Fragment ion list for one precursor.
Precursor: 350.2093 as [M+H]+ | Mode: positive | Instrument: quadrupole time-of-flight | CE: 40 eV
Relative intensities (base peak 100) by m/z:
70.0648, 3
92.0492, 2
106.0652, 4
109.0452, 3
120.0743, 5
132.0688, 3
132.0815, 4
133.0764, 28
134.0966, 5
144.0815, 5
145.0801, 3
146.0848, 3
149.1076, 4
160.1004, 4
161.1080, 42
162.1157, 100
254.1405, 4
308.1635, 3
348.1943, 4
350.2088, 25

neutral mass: 349.2015
precursor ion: C19H24N7+
fragments: 162.1157 C10H14N2+, 161.1080 C10H13N2+, 149.1076 C9H13N2+, 144.0815 C10H10N+, 133.0764 C8H9N2+
diagnostic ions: 70.0648 = pyrrolinium (proline/pyrrolidine immonium)
formula: C19H23N7
rdbe: 12
groups: aniline nitrogen; pyridine; pyrrolidine; pyrazole
smiles: Cc1cc(C)n(-c2cncc(NCc3ccnc(N4CCCC4)c3)n2)n1
